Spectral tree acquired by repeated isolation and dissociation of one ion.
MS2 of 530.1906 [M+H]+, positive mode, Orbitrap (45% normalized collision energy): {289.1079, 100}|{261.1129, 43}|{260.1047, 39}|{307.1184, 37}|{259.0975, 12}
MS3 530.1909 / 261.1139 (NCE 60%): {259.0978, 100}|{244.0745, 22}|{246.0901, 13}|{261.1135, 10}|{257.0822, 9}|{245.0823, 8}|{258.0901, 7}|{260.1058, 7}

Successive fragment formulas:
C28H23F3N7O+, minus C12H10F3N3O gives C16H13N4+
{"formula": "C28H22F3N7O", "smiles": "Cc1cn(-c2cc(NC(=O)c3ccc(C)c(Nc4nccc(-c5cccnc5)n4)c3)cc(C(F)(F)F)c2)cn1", "name": "Nilotinib"}
